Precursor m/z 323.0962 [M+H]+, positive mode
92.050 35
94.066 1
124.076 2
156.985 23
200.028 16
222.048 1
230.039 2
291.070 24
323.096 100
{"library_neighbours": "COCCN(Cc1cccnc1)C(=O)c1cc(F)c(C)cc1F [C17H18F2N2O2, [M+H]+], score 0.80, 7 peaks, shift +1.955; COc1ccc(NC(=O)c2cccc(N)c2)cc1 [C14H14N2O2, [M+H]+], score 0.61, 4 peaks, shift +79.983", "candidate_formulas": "C11H13F3N4O4 (+0.1 ppm), C16H16ClFN2O2 (+1.5 ppm), C15H16FN2O3P (+2.1 ppm), C18H15N2O2P (+5.6 ppm); 71 CHNOPSFCl formulas within 10 ppm", "formula": "C16H16ClFN2O2", "neutral_losses": "CH4O (methanol) to 291.070", "smiles": "COCCN(Cc1cccnc1)C(=O)c1ccc(Cl)cc1F", "instrument": "Bruker timsTOF Pro 2", "collision_energy": "20 eV", "ccs": "176.0"}
